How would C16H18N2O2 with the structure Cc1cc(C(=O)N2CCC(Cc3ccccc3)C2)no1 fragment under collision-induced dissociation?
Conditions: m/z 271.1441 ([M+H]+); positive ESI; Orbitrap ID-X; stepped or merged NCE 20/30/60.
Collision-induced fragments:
271.144 ... 1000 C16H19N2O2+, 188.107 ... 56 C12H14NO+, 145.101 ... 498 C11H13+, 143.085 ... 78 C11H11+, 139.050 ... 112 C6H7N2O2+, 130.077 ... 54 C10H10+, 117.070 ... 239 C9H9+, 115.054 ... 67 C9H7+, 105.070 ... 70 C8H9+, 91.054 ... 716 C7H7+, 43.018 ... 79
